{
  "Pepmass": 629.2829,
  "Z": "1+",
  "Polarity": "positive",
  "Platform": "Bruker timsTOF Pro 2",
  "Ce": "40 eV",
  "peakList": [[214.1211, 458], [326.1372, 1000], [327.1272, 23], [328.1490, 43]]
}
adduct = [2M+Na]+
formula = C17H21NO4
precursor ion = C34H42N2NaO8+
fragments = 326.1372 C17H21NNaO4+, 214.1211 C12H17NNaO+
smiles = COc1ccccc1CC1CCCN1C(=O)C1CC1C(=O)O
